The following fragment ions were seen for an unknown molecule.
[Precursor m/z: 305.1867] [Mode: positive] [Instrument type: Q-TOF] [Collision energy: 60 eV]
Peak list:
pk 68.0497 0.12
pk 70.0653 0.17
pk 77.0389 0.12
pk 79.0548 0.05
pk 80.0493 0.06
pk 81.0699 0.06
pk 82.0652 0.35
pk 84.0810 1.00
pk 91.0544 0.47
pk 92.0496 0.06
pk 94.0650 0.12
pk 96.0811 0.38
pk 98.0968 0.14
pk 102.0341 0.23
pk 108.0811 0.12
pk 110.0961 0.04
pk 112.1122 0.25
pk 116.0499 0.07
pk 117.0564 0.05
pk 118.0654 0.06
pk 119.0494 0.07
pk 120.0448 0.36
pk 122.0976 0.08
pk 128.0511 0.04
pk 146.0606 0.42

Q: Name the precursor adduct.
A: [M+H]+
Q: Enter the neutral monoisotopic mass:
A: 304.1787
Q: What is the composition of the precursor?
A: C17H25N2O3+
Q: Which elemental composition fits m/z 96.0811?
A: C6H10N+
Q: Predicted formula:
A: C17H24N2O3
Q: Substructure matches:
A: methoxy; tertiary amine; nitrile; benzene ring; morpholine
Q: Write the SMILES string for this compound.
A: COCC1CN(CCOc2ccccc2C#N)CC(C)(C)O1
